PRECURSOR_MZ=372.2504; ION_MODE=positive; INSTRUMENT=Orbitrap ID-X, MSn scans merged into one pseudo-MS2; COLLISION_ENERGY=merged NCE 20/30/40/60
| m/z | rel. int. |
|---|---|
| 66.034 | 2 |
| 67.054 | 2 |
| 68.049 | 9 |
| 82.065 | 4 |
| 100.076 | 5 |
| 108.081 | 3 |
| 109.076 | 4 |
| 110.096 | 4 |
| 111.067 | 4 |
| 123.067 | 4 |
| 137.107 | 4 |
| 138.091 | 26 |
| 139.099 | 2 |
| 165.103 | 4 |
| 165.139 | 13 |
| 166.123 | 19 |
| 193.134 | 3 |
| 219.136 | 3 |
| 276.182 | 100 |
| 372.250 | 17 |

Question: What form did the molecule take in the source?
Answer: [M+H]+
Question: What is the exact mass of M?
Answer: 371.2434
Question: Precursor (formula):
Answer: C19H30N7O+
Question: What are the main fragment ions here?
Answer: 276.182 C14H22N5O+, 166.123 C10H16NO+, 138.091 C8H12NO+
Question: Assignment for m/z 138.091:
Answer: C8H12NO+
Question: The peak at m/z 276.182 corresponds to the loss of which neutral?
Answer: C5H8N2
Question: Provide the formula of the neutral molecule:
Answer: C19H29N7O
Question: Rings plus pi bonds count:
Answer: 9
Question: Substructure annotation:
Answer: lactam, piperidine, pyrazole
Question: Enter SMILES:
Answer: N1(C2CCN(c3nnc(Cn4nc(C)cc4C)n3C)CC2)CCCCC1=O
